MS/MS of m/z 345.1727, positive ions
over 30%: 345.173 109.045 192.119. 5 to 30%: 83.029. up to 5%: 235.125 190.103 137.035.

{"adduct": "[M+H]+", "formula": "C18H21FN4O2", "diagnostic_ions": "109.045 = fluorobenzyl", "smiles": "COc1ccc(C(=O)NC2CCN(Cc3ccccc3F)CC2)nn1", "instrument": "Bruker timsTOF Pro 2", "collision_energy": "stepped 20/40/60 eV", "ccs": "181.6"}
